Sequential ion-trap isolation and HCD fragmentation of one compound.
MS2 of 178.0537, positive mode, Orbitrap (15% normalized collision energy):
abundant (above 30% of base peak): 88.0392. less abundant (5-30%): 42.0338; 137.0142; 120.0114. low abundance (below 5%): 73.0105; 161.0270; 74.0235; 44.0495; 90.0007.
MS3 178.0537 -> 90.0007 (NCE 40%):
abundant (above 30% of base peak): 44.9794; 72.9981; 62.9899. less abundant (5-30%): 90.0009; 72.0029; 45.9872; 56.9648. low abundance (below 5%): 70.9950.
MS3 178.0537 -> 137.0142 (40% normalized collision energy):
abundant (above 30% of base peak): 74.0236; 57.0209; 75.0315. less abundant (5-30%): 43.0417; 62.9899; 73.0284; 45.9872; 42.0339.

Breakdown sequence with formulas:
C6H12NO3S+ -(C4H8O2)-> C2H4NOS+
C6H12NO3S+ -(C3H5)-> C3H7NO3S+
ADDUCT: [M+H]+
FORMULA: C6H11NO3S
CLASS: Amino acids, peptides, and analogues
NP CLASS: Amino acids and Peptides; Small peptides
NAME: Alliin
SMILES: C=CC[S+]([O-])CC(N)C(=O)O
MAIN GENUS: Allium
